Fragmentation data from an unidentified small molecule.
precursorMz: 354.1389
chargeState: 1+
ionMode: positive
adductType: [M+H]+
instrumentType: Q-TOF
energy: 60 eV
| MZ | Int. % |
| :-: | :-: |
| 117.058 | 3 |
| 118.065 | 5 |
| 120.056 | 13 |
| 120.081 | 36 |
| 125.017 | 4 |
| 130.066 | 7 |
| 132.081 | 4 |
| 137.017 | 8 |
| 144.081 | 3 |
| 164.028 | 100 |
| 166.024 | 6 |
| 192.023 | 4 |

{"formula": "C18H19N5OS", "smiles": "Cn1cc(-c2ncc(C(=O)N3CCC(c4ccncc4)CC3)s2)cn1"}
